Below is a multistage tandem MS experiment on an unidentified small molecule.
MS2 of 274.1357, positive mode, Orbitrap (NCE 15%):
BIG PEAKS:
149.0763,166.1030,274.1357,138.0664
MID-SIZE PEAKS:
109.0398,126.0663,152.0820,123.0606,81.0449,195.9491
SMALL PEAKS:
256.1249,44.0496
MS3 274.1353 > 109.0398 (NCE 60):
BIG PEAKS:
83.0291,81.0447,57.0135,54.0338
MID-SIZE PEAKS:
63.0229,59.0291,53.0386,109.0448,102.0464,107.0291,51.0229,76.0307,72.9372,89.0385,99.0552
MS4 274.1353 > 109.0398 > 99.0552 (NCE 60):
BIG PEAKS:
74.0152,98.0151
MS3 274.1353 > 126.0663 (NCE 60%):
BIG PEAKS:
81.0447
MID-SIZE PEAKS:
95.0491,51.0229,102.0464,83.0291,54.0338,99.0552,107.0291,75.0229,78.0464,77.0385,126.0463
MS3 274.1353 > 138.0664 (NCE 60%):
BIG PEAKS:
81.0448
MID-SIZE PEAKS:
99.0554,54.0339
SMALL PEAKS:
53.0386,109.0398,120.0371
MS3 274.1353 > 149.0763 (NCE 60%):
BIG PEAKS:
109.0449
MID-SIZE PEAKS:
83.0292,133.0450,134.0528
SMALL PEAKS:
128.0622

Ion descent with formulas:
C15H17FN3O+ -(C10H12FN)-> C5H5N2O+
C15H17FN3O+ -(C10H9F)-> C5H8N3O+
C15H17FN3O+ -(C9H9F)-> C6H8N3O+
C15H17FN3O+ -(C5H7N3O)-> C10H10F+
Adduct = [M+H]+
Formula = C15H16FN3O
Smiles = CC1(c2ccc(F)cc2)CC1NC(=O)Cc1ccn[nH]1
